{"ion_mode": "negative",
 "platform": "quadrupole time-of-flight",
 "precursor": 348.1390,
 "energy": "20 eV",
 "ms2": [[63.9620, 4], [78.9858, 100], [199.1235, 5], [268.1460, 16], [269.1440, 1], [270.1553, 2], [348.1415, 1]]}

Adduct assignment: [M-H]-. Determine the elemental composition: C17H23N3O3S. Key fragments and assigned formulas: 268.1460 C16H18N3O-, 199.1235 C13H15N2-, 78.9858 CH3O2S-, 63.9620 O2S-. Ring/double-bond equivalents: 8. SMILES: CN(CC(=O)N1CCCCC1c1cc2ccccc2[nH]1)S(C)(=O)=O. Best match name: N-{2-[2-(1H-indol-2-yl)piperidin-1-yl]-2-oxoethyl}-N-methylmethanesulfonamide.
